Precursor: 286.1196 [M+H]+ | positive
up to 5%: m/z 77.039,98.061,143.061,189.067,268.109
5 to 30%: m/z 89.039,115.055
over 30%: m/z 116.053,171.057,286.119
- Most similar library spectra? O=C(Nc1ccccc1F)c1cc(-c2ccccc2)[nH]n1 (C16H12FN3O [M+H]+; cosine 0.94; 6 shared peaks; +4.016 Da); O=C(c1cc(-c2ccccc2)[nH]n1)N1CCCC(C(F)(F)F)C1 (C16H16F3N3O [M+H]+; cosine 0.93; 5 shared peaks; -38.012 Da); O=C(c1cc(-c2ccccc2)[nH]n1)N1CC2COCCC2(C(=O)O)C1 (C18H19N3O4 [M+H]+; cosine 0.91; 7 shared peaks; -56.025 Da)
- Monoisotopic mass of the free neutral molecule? 285.1113
- Elemental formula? C15H15N3O3
- Best-matching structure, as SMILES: O=C(O)C1CCN(C(=O)c2cc(-c3ccccc3)[nH]n2)C1
- MS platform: Bruker timsTOF Pro 2
- Which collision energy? 20/40/60 eV combined
